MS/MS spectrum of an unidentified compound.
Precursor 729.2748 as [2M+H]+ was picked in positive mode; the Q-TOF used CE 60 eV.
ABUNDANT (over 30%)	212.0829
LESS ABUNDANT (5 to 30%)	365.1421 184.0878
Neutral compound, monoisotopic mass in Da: 364.1336
Best-matching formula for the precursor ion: C40H35F2N8O4+
Formula: C20H17FN4O2
Unsaturation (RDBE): 14
Structural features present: amide, aniline nitrogen, benzene ring, aryl fluoride
Inferred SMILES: Cc1ccc(Nc2cccc(C(=O)N3CCOc4ccc(F)cc43)c2)nn1
What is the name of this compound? N-[3-(6-fluoro-3,4-dihydro-2H-1,4-benzoxazine-4-carbonyl)phenyl]-6-methylpyridazin-3-amine
